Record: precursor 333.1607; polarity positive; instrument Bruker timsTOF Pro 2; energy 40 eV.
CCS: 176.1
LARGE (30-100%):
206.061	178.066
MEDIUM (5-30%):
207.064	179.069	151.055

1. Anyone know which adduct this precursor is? [M+H]+
2. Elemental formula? C21H20N2O2
3. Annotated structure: N#Cc1ccccc1-c1ccccc1C(=O)N1CC(C2CCOC2)C1
